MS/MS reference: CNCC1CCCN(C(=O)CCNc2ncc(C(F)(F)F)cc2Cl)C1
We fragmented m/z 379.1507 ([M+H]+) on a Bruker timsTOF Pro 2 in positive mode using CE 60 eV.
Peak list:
**WEAK** 146.022 [C6H3F3N+]	152.108 [C9H14NO+]	173.033 [C7H4F3N2+]	181.998 [C6H4ClF3N+]	197.009 [C6H5ClF3N2+]
**MEDIUM** 98.097 [C6H12N+]	179.983 [C6H2ClF3N+]
**STRONG** 209.009 [C7H5ClF3N2+]
Collision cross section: 178.6
